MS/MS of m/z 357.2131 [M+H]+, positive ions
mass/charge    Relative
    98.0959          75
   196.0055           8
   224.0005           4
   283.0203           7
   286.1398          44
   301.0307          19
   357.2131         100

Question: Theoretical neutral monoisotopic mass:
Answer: 356.2064
Question: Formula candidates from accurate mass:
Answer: C14H30F2N4O2S (+0.2 ppm), C12H24F4N8 (-0.5 ppm), C22H26F2N2 (-1.6 ppm), C13H29FN4O6 (-3.6 ppm); 18 CHNOPSFCl formulas within 5 ppm
Question: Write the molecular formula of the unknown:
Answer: C22H26F2N2
Question: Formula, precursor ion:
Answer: C22H27F2N2+
Question: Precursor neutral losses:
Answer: C4H9N (pyrrolidine) to 286.1398
Question: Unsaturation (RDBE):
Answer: 10
Question: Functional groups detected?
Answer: tertiary amine; aniline nitrogen; benzene ring; pyrrolidine; aryl fluoride
Question: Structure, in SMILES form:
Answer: c1cc(F)ccc1C1CCCN(CCN2CCCC2)c2cc(F)ccc21
Question: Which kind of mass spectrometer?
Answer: Orbitrap ID-X
Question: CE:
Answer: NCE 20%
